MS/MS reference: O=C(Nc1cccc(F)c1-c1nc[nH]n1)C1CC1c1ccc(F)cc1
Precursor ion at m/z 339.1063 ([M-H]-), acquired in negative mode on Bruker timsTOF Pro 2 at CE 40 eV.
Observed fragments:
mz:177.058 ab:100 C8H6FN4-
mz:157.052 ab:9 C8H5N4-
mz:321.096 ab:5 C18H11F2N4-
mz:115.031 ab:5
mz:135.036 ab:4
mz:279.074 ab:4
mz:187.041 ab:3 C9H4FN4-
mz:339.107 ab:3 C18H13F2N4O-
mz:203.037 ab:2 C9H4FN4O-
mz:133.046 ab:2 C9H6F-
mz:129.046 ab:2
